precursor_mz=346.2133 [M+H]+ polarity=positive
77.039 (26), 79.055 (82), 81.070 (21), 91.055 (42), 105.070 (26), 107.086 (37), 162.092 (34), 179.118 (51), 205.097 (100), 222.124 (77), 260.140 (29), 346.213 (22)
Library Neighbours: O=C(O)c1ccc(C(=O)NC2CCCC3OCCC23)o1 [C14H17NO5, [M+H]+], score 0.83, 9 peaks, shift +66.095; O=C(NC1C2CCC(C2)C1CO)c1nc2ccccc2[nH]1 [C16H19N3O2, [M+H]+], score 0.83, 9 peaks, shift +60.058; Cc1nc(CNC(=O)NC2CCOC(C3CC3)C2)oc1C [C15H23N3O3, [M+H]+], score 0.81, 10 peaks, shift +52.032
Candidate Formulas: C19H27N3O3 (+2.3 ppm), C13H28N7O2P (+5.3 ppm), C16H31N3O3S (-7.5 ppm), C24H27NO (-9.4 ppm); 26 CHNOPSFCl formulas within 10 ppm
Formula: C19H27N3O3
Fragments: 222.124 C11H16N3O2+; 205.097 C11H13N2O2+; 79.055 C6H7+
Smiles: CNC(=O)c1cccc(CCNC(=O)NC2CCOC(C3CC3)C2)c1
Instrument: Bruker timsTOF Pro 2
Collision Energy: 20/40/60 eV combined
Ccs: 182.0
